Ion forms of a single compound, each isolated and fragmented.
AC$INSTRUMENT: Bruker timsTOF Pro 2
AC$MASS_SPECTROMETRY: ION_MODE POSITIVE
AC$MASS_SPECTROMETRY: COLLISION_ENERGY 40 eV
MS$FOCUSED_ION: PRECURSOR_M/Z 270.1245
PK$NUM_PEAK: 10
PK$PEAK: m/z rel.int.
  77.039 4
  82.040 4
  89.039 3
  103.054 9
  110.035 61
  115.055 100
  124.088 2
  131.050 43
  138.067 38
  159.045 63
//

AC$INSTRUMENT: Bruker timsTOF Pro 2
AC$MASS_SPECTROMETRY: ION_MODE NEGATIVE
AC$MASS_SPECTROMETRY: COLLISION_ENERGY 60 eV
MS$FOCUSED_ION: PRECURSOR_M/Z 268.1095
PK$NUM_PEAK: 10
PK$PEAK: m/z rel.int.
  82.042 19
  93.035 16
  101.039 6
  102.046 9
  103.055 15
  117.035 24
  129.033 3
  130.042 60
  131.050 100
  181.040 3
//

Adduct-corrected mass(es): 269.1172 from 270.1245 as [M+H]+, 269.1168 from 268.1095 as [M-H]-.
Q: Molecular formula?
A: C15H15N3O2
Q: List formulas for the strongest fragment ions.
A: from the [M-H]- precursor, 131.050 C9H7O-, 130.042 C7H4N3-, 117.035 C8H5O-, 93.035 C6H5O-, 82.042 C3H4N3-
Q: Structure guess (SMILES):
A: CCn1nccc1NC(=O)C1=Cc2ccccc2OC1
